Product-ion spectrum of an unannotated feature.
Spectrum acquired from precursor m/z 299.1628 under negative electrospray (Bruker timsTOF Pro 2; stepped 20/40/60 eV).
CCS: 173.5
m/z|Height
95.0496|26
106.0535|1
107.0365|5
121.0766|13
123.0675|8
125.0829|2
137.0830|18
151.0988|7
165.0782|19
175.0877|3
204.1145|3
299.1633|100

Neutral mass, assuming [M-H]-: 299.1628 + 1.0073 = 300.1701 Da.
Formula: C15H20N6O, +0.7 ppm, RDBE 9 (one of 22 candidates at 10 ppm).
Major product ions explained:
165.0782 C7H9N4O-, loss of C8H10N2
151.0988 C7H11N4-, loss of C8H8N2O
137.0830 C6H9N4-, loss of C9H10N2O
123.0675 C5H7N4-, loss of C10H12N2O
121.0766 C7H9N2-, loss of C8H10N4O
107.0365 C4H3N4-, loss of C11H16N2O
Q: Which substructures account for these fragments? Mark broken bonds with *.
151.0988 *C1Cn2c(C)nnc2CN1C
123.0675 *N(C)Cc1nnc(C)n1*
121.0766 *Nc1ccncc1CC
Structure: CCc1cnccc1NC(=O)C1Cn2c(C)nnc2CN1C (C15H20N6O).
